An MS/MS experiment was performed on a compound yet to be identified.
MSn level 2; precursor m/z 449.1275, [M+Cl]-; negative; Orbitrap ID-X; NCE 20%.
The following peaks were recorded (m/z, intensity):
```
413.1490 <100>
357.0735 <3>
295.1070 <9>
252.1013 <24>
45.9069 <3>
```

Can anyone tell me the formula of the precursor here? C25H22ClN2O4-. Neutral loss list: ClH (hydrogen chloride) to 413.1490. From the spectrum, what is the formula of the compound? C25H22N2O4. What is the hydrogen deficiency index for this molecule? 16. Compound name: EiM08-08779. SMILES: COc1cccc(NC(=O)C(Cc2ccccc2)NC(=O)c2cc3ccccc3o2)c1.
